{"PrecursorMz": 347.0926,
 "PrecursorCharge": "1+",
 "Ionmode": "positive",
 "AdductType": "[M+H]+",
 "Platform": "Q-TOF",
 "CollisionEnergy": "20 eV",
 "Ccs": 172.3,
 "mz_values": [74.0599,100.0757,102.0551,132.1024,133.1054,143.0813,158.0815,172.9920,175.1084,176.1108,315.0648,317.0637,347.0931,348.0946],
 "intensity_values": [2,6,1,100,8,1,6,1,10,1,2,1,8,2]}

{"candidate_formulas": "C15H20Cl2N2O3 (+0.7 ppm), C13H24ClFO3S2 (+4.0 ppm), C14H16F6OS (+7.9 ppm); 108 CHNOPSFCl formulas within 10 ppm", "formula": "C15H20Cl2N2O3", "groups": "methoxy, urea, benzene ring, morpholine, aryl chloride", "smiles": "COCC1CN(C(=O)NC(C)c2cccc(Cl)c2Cl)CCO1", "name": "N-[1-(2,3-dichlorophenyl)ethyl]-2-(methoxymethyl)morpholine-4-carboxamide"}
